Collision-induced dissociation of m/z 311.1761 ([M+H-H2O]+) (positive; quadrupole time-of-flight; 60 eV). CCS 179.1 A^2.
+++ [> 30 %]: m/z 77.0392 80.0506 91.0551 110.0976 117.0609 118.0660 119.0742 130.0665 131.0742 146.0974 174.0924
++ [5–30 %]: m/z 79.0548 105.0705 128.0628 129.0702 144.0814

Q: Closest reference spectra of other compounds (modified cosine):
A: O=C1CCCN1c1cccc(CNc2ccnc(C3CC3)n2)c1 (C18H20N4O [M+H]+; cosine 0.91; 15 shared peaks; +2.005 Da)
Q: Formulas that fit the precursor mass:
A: C11H26ClFN6O2 (+1.2 ppm), C16H25FN2O4 (-1.4 ppm), C19H24N2O3 (+2.1 ppm), C15H28F3O2P (+4.5 ppm); 37 CHNOPSFCl formulas within 10 ppm
Q: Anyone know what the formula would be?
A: C19H24N2O3
Q: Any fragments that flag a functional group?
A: 91.0551 = benzyl/tropylium, 77.0392 = phenyl
Q: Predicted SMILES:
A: O=C(Cc1cccc(N2CCCC2=O)c1)N1CCC(O)(C2CC2)C1
